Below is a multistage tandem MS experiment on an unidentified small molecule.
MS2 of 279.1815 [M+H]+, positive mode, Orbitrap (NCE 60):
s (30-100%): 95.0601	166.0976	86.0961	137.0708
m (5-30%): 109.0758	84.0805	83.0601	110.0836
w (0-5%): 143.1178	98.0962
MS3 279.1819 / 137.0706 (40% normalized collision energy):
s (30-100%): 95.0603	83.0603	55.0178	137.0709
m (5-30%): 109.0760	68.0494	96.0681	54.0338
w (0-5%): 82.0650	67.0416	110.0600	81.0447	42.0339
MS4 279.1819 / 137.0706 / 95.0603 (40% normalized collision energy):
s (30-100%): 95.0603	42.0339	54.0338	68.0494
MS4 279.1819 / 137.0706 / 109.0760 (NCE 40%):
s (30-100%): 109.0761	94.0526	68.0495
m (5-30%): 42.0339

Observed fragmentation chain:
C14H23N4O2+, minus C7H14N2O gives C7H9N2O+, minus C2H2O gives C5H7N2+
C14H23N4O2+, minus C7H14N2O gives C7H9N2O+, minus CO gives C6H9N2+
Formula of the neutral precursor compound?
C14H22N4O2
What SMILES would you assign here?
Cn1cncc1CCC(=O)NCC(=O)N1CCCCC1
